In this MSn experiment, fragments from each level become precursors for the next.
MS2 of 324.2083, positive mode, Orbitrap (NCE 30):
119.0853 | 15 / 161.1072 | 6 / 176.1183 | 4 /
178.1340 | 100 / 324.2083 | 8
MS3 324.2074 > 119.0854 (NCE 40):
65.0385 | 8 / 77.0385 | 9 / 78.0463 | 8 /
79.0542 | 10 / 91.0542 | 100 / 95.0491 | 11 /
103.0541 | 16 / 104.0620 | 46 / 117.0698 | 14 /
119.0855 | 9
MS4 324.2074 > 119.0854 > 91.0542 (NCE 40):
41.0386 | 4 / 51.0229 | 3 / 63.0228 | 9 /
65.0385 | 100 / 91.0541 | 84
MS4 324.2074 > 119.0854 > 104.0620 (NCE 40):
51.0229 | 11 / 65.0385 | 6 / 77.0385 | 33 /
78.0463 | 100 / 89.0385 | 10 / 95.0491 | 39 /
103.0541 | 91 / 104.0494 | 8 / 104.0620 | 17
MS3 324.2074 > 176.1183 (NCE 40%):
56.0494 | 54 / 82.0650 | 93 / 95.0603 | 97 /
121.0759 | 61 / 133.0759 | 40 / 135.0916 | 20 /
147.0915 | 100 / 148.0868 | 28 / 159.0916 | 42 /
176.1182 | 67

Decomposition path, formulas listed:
C20H26N3O+ -(C11H15N3O)-> C9H11+ -(C2H4)-> C7H7+
C20H26N3O+ -(C11H15N3O)-> C9H11+ -(CH3)-> C8H8+
C20H26N3O+ -(C10H12O)-> C10H14N3+
1. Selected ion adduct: [M+H]+
2. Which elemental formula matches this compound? C20H25N3O
3. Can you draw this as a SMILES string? CCc1ccc(CC(=O)N2CCC(c3nccc(C)n3)CC2)cc1
4. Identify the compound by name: 2-(4-ethylphenyl)-1-[4-(4-methylpyrimidin-2-yl)piperidin-1-yl]ethan-1-one
